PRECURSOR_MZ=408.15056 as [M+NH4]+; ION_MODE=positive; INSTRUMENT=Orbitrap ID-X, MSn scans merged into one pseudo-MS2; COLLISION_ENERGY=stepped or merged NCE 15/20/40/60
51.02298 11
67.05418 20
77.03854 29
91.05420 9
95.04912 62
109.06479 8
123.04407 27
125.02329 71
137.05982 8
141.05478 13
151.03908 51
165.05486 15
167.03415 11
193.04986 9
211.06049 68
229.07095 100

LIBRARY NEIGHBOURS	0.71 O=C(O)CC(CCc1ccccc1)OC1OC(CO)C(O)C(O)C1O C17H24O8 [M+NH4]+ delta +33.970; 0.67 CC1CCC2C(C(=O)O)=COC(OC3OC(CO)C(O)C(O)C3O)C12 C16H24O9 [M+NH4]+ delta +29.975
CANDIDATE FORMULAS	C16H22O11 (+1.3 ppm), C11H27N4O5PS2 (+1.8 ppm), C14H27FO7S2 (-3.8 ppm), C12H22Cl2F2N6O2 (+4.6 ppm); 76 CHNOPSFCl formulas within 5 ppm
FORMULA	C16H22O11
CLASS	Organic oxygen compounds > Organooxygen compounds
SMILES	CC1OC(=O)CC2C(C(=O)O)=COC(OC3OC(CO)C(O)C(O)C3O)C12
